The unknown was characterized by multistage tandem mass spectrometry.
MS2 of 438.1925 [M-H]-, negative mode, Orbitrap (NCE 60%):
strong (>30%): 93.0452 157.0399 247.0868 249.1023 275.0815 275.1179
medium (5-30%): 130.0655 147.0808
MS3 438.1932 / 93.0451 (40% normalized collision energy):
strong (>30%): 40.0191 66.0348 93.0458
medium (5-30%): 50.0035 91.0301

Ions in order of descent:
C26H24N5O2-, minus C21H19N3O2 gives C5H5N2-
FORMULA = C26H25N5O2
SMILES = Cc1cccc(C(=O)Nc2c(C(=O)N3CCN(c4ccccn4)CC3)[nH]c3ccccc23)c1
